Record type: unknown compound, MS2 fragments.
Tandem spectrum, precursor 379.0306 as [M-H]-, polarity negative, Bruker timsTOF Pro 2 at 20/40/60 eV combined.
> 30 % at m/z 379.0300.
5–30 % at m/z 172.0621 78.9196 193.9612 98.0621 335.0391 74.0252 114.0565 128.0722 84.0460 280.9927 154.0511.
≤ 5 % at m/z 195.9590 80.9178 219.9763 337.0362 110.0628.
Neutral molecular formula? C16H17BrN2O4. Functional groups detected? carboxylic acid; amide; benzene ring; indole; aryl bromide. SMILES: O=C(NC(Cc1c[nH]c2ccc(Br)cc12)C(=O)O)C1CCOC1.
